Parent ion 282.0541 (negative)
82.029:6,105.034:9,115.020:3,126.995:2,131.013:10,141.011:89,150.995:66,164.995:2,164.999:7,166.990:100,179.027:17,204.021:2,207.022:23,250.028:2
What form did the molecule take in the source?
[M-H]-
Formula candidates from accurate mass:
C6H13F4N3O3S (0.0 ppm), C13H14ClNO4 (+0.9 ppm), C12H14NO5P (+1.5 ppm); 35 CHNOPSFCl formulas within 10 ppm
Neutral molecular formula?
C13H14ClNO4
Major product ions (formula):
207.022 C11H8ClO2-, 166.990 C8H4ClO2-, 150.995 C8H4ClO-, 141.011 C7H6ClO-, 131.013 C8H3O2-
What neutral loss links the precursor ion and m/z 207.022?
C2H5NO2
Can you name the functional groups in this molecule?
ester; amide; phenol; methoxy; benzene ring; aryl chloride
Tentative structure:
C1(NC(=O)Cc2cc(Cl)ccc2O)(C(=O)OC)CC1
Instrument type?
Bruker timsTOF Pro 2
Energy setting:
40 eV
Collision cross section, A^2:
232.0
